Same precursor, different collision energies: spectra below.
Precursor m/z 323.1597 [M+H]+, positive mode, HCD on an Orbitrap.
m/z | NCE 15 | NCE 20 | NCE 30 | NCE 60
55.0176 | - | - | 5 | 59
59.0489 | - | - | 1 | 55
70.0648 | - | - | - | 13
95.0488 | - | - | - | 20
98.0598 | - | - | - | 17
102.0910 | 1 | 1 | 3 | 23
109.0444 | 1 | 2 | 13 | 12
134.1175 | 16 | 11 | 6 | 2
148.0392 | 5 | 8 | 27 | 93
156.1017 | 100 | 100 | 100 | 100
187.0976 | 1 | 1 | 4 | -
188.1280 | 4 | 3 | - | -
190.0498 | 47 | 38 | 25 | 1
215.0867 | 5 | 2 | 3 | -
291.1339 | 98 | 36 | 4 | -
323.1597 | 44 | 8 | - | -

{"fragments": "291.1339 C15H19N2O4+, 190.0498 C10H8NO3+, 156.1017 C8H14NO2+, 148.0392 C8H6NO2+, 134.1175 C6H16NO2+, 102.0910 C5H12NO+, 98.0598 C5H8NO+, 70.0648 C4H8N+", "formula": "C16H22N2O5", "smiles": "COCCN(CCOC)C(=O)CCn1c(=O)oc2ccccc21"}
